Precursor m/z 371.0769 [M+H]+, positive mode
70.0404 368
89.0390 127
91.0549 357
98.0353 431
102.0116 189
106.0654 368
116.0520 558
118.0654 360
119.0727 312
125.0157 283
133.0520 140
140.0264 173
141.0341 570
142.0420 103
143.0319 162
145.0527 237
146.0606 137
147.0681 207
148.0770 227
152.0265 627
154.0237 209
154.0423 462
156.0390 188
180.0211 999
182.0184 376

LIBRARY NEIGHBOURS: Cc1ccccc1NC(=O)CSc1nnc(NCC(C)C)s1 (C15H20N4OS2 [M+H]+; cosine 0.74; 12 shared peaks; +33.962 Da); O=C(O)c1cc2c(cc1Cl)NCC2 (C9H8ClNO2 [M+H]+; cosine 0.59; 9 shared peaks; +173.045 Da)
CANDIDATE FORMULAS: C15H19ClN4OS2 (+2.0 ppm), C13H19ClO10 (+8.0 ppm), C12H19O11P (+8.4 ppm); 165 CHNOPSFCl formulas within 10 ppm
FORMULA: C15H19ClN4OS2
FRAGMENTS: 180.0211 C9H7ClNO+, 154.0423 C8H9ClN+, 152.0265 C8H7ClN+
SMILES: Cc1ccc(NC(=O)CSc2nnc(NCC(C)C)s2)c(Cl)c1
INSTRUMENT: Bruker timsTOF Pro 2
COLLISION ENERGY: 60 eV
CCS: 194.2
